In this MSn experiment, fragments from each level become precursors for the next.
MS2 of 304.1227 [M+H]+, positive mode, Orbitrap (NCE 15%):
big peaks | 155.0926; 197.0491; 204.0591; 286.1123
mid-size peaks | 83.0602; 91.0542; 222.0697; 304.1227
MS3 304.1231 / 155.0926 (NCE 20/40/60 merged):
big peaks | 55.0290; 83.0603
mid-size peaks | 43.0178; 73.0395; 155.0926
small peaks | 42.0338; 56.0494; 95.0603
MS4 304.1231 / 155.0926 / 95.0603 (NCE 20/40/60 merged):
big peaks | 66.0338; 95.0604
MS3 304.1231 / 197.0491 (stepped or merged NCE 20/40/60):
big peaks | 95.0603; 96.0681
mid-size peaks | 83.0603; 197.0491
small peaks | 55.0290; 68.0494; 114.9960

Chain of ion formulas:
C14H18N5OS+, minus C8H7NS gives C6H11N4O+, minus CH4N2O gives C5H7N2+
C14H18N5OS+, minus C7H9N gives C7H9N4OS+
Q: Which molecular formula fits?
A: C14H17N5OS
Q: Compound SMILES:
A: Cc1ccn(CC(=O)NNC(=S)NCc2ccccc2)n1
